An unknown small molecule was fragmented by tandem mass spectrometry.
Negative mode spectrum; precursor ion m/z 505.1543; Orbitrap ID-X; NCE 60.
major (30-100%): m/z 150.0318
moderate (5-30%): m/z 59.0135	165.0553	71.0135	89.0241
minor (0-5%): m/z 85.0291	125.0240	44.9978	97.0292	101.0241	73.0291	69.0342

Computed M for [M+HCOO]-: 505.1543 - 44.9982 = 460.1561
Note: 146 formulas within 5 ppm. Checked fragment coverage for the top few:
C18H27F3O10 +1.0 ppm, 100%
C24H28O7S +1.1 ppm, 100%
C20H28O12 -4.3 ppm, 100%
Tie-break: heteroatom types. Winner C20H28O12 (-4.3 ppm, RDBE 7); runner-up C18H27F3O10 needs more element kinds.
Consistent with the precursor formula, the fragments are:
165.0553 C9H9O3-, loss of C12H20O11
150.0318 C8H6O3-, loss of C13H23O11
125.0240 C6H5O3-, loss of C15H24O11
89.0241 C3H5O3-, loss of C18H24O11
85.0291 C4H5O2-, loss of C17H24O12
71.0135 C3H3O2-, loss of C18H26O12
59.0135 C2H3O2-, loss of C19H26O12; acetate or sugar cross-ring ion
Q: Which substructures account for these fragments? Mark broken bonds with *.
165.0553 *Oc1ccc(C(C)=O)cc1OC
71.0135 *CC(O)C(*)O
Structure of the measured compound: Neolloydosin, C20H28O12, COc1cc(C(C)=O)ccc1OC1OC(COC2OCC(O)C(O)C2O)C(O)C(O)C1O.
What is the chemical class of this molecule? Organic oxygen compounds > Organooxygen compounds > Carbohydrates and carbohydrate conjugates
